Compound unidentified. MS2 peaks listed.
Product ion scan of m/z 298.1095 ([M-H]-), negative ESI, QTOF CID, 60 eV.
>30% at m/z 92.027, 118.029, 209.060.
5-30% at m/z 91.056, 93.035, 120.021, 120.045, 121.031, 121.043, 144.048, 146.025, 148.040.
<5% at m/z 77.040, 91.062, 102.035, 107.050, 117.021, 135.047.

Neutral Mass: 299.1158
Precursor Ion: C17H16NO4-
Fragments: 148.040 C8H6NO2-, 120.021 C7H4O2-, 118.029 C7H4NO-, 93.035 C6H5O-, 92.027 C6H4O-
Formula: C17H17NO4
Rdbe: 10
Groups: carboxylic acid, amide, methoxy, benzene ring
Smiles: COc1ccc(C(=O)NCCc2cccc(C(=O)O)c2)cc1
Name: 3-{2-[(4-methoxyphenyl)formamido]ethyl}benzoic acid
